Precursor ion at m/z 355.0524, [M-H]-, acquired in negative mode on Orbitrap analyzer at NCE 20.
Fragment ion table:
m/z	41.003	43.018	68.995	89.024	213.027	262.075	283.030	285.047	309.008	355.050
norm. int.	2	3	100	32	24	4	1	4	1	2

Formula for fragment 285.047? C10H7F6N2O-
Lost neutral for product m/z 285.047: C3H2O2
Anyone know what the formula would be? C13H10F6N2O3
Sum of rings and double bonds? 7
Candidate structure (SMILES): CCOC(=O)N1C(=O)c2ccccc2NC1(C(F)(F)F)C(F)(F)F
What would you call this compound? ethyl 4-oxo-2,2-bis(trifluoromethyl)-1H-quinazoline-3-carboxylate
